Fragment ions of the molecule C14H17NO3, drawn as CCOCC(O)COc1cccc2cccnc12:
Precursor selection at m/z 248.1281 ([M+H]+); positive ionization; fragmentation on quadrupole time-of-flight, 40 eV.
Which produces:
117.058 13
118.066 20
128.050 17
145.053 34
146.061 100
156.082 16
158.061 11
184.077 7
